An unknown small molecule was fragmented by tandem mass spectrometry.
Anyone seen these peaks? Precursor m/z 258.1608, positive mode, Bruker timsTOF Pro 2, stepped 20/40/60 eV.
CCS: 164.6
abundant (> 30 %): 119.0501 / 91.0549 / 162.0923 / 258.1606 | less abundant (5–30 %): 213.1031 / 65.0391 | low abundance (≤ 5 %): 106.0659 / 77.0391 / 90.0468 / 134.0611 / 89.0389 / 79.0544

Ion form [M+H]+; neutral M computed as 258.1608 - 1.0073 = 257.1535.
10 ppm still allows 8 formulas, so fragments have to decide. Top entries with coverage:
C7H21ClFN7 +1.6 ppm, 62%
C12H20FN3O2 -1.7 ppm, 44%
C15H19N3O +2.8 ppm, 100%
C8H16FN9 +8.8 ppm, 62%
The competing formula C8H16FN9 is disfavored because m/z 119.0501, explained by C15H19N3O as C8H7O+, is not a subformula ion of it.
Looks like C15H19N3O is the answer: fragments fit, +2.8 ppm, RDBE 8.
Reading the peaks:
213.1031 C13H13N2O+, loss of dimethylamine or ethylamine (C2H7N)
162.0923 C10H12NO+, loss of C5H8N2
119.0501 C8H7O+, loss of C7H13N3
91.0549 C7H7+, loss of C8H13N3O; benzyl/tropylium
This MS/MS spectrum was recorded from CCNC(=O)c1cccc(Cn2nc(C)cc2C)c1, which has the formula C15H19N3O.
